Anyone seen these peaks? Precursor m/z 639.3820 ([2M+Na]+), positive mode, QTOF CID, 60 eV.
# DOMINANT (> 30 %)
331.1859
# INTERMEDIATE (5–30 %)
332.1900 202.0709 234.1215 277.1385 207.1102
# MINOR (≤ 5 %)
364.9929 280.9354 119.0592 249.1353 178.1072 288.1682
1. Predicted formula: C14H24N6O2
2. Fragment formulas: 331.1859 C14H24N6NaO2+, 277.1385 C10H18N6NaO2+, 202.0709 C7H9N5NaO+
3. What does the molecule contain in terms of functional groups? urea
4. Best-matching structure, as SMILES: CCC1CN(C(=O)NCc2nnnn2CC2CC2)CCCO1
